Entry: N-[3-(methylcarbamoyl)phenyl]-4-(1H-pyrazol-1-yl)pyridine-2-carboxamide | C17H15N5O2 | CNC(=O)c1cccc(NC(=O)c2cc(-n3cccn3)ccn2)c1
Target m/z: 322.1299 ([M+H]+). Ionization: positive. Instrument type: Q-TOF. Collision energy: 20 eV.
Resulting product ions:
Peak	mz	Rel. Int.	assignment
1	133.0763	37	C8H9N2+
2	144.0559	15	C8H6N3+
3	151.0868	2	C8H11N2O+
4	172.0508	8	C9H6N3O+
5	181.0979	8
6	291.0883	100	C16H11N4O2+
7	304.1193	14	C17H14N5O+
8	322.1303	27	C17H16N5O2+
Ion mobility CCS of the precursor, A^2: 178.2
